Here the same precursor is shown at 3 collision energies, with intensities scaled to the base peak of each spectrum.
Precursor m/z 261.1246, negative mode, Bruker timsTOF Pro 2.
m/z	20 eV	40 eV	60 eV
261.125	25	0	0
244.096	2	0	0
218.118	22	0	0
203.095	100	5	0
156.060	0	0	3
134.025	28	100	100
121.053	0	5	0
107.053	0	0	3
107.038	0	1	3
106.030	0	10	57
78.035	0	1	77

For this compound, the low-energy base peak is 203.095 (C12H13NO2-) and the high-energy base peak is 134.025 (C7H4NO2-).
Give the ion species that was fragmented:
[M-H]-
MS2 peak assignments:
218.118 C13H16NO2-; 203.095 C12H13NO2-; 134.025 C7H4NO2-; 106.030 C6H4NO-; 78.035 C5H4N-
Deduce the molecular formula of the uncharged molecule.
C14H18N2O3
Write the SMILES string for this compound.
NC(=O)COc1ccc(NC(=O)C2CCCC2)cc1
